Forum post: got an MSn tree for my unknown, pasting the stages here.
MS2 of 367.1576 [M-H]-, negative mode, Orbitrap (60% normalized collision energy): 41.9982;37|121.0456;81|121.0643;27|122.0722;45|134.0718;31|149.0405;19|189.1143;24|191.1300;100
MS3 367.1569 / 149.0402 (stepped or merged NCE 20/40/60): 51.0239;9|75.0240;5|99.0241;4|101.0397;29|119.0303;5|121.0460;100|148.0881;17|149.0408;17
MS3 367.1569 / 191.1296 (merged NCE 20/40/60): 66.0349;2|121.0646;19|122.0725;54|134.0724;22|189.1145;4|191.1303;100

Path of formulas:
C20H20FN4O2-, minus C10H5FO2 gives C10H15N4-
Provide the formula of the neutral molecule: C20H21FN4O2. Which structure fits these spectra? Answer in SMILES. Cc1c(C(=O)N2CCCC(c3n[nH]c(C4CC4)n3)C2)oc2ccc(F)cc12.
